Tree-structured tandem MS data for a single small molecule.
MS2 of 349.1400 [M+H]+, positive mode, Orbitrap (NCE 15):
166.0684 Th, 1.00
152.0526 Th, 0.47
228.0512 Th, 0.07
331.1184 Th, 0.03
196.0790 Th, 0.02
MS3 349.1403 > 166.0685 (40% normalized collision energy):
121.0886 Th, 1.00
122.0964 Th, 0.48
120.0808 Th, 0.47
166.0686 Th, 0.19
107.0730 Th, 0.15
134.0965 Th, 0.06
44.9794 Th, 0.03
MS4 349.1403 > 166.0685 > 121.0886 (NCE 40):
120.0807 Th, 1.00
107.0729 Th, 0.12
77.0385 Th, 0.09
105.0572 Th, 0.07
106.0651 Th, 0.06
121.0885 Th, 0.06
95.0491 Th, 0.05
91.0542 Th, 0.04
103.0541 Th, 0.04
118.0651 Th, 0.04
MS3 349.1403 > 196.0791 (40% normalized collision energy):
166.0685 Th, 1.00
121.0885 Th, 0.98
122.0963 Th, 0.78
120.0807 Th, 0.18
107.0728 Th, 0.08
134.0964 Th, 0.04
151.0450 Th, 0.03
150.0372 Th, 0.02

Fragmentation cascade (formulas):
C18H25N2OS2+ -(C9H13NOS)-> C9H12NS+ -(CHS)-> C8H11N+
C18H25N2OS2+ -(C8H11NS)-> C10H14NOS+
Candidate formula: C18H24N2OS2. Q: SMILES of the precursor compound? CN(C)c1ccc(SCOCSc2ccc(N(C)C)cc2)cc1.
